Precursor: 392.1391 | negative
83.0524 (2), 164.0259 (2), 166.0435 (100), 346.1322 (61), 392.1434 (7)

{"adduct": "[M+HCOO]-", "neutral_mass": "347.1401", "candidate_formulas": "C12H26FNO7S (-1.5 ppm), C18H22ClN3O2 (+2.4 ppm), C13H27F2NO3S2 (+2.5 ppm); 64 CHNOPSFCl formulas within 10 ppm", "formula": "C18H22ClN3O2", "smiles": "Cc1noc(C)c1CCCNC(=O)NC1CC1c1cccc(Cl)c1", "instrument": "Bruker timsTOF Pro 2", "collision_energy": "20/40 eV combined", "ccs": "201.8"}
